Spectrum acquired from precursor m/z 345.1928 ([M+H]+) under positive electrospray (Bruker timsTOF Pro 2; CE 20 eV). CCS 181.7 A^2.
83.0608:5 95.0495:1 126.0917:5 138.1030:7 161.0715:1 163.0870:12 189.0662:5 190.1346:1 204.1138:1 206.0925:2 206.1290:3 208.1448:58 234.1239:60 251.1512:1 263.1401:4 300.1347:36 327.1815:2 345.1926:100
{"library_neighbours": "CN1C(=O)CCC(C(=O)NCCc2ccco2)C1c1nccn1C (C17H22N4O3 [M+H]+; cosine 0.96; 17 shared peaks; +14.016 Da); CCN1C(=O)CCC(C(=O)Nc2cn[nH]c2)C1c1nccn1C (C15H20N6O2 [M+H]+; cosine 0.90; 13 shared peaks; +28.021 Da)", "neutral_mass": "344.1848", "candidate_formulas": "C12H30Cl2N6O (-0.8 ppm), C18H24N4O3 (+2.0 ppm), C11H21FN10O2 (+6.5 ppm), C15H30F2O4S (+6.5 ppm), C13H30F2N4S2 (-7.2 ppm); 43 CHNOPSFCl formulas within 10 ppm", "formula": "C18H24N4O3", "name": "(2S,3S)-1-ethyl-N-[2-(furan-2-yl)ethyl]-2-(1-methyl-1H-imidazol-2-yl)-6-oxopiperidine-3-carboxamide", "smiles": "CCN1C(=O)CCC(C(=O)NCCc2ccco2)C1c1nccn1C"}
